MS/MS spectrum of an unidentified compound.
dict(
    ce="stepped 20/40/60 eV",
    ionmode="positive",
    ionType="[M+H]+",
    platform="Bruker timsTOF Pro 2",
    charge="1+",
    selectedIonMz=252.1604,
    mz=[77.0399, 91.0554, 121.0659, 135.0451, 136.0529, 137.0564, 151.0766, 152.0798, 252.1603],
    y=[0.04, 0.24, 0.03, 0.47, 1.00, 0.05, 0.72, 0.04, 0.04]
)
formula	C14H21NO3
smiles	COc1cccc(CNC2CCOCC2)c1OC
